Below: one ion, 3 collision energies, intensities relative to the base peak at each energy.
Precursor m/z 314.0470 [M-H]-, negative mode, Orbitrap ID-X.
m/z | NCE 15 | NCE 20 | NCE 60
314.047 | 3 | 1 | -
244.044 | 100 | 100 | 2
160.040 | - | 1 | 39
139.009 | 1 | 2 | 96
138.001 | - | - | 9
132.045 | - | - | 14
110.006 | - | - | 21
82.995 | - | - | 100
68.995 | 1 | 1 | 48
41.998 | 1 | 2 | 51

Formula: C14H12F3NO2S
Smiles: O=C(NCC(O)(c1ccccc1)C(F)(F)F)c1ccsc1
